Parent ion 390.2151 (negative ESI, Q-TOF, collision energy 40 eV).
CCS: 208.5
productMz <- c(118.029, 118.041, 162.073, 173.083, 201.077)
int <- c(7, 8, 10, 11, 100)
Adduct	[M+HCOO]-
Formula	C18H27N5O2
Smiles	CC1(C)CN(C(=O)NCCCc2nnc3ccccn23)CC(C)(C)O1
